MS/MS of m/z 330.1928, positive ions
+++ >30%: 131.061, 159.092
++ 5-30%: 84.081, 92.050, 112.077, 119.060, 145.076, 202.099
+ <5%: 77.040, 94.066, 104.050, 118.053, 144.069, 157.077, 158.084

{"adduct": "[M+H]+", "formula": "C17H23N5O2", "precursor_ion": "C17H24N5O2+", "diagnostic_ions": "84.081 = tetrahydropyridinium (piperidine type)", "smiles": "c12ccccc1[nH]c(CCCNC(=O)N1CCC(C(N)=O)CC1)n2", "instrument": "Bruker timsTOF Pro 2", "collision_energy": "60 eV", "ccs": "179.7"}
